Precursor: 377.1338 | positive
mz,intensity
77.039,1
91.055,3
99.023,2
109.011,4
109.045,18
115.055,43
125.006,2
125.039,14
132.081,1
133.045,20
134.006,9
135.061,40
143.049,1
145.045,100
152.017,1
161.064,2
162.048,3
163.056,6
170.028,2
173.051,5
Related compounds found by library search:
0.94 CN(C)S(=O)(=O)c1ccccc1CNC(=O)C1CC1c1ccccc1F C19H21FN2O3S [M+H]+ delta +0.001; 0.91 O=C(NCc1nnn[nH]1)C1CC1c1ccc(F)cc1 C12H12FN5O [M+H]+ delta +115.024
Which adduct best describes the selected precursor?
[M+H]+
What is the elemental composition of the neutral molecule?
C19H21FN2O3S
Which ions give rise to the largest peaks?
145.045 C10H6F+; 135.061 C9H8F+; 115.055 C9H7+
Lost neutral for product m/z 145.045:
C9H16N2O3S
Top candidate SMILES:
CN(C)S(=O)(=O)c1ccccc1CNC(=O)C1CC1c1ccc(F)cc1
Instrument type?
Bruker timsTOF Pro 2
Collision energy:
60 eV
Collision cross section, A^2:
188.6
